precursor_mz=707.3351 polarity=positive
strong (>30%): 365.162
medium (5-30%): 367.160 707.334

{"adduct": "[2M+Na]+", "formula": "C15H26N4O3S", "instrument": "Bruker timsTOF Pro 2", "collision_energy": "20 eV", "ccs": "257.1"}
